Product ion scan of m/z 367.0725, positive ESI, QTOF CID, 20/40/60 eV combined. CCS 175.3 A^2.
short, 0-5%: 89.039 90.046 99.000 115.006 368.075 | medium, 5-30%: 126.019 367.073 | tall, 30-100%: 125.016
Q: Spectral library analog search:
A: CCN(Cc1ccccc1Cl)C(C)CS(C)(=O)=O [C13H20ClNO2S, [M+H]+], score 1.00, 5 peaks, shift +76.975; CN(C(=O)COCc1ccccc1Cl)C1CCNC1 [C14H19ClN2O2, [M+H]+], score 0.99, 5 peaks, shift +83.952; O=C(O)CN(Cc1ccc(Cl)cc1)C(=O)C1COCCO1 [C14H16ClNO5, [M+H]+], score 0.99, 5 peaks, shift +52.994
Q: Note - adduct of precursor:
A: [M+H]+
Q: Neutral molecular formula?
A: C16H16Cl2N4O2
Q: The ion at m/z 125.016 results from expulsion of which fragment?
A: C9H11ClN4O2
Q: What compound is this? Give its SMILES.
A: O=C(Cn1cc(Cl)cn1)N1CCN(Cc2ccc(Cl)cc2)C(=O)C1
